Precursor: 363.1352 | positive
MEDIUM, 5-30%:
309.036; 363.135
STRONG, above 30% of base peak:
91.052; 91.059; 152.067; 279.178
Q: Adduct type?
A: [M+Na]+
Q: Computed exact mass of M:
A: 340.1457
Q: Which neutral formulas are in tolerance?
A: C16H24N2O4S (+0.9 ppm), C14H26FO6P (+2.6 ppm), C13H28N2O4S2 (-9.0 ppm); 58 CHNOPSFCl formulas within 10 ppm
Q: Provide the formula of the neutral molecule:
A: C16H24N2O4S
Q: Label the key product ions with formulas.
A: 152.067 C6H11NNaO2+
Q: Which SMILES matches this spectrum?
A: COC(C)C(=O)NC1CCN(S(=O)(=O)Cc2ccccc2)CC1
Q: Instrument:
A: Bruker timsTOF Pro 2
Q: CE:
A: 40 eV
Q: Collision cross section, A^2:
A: 258.4
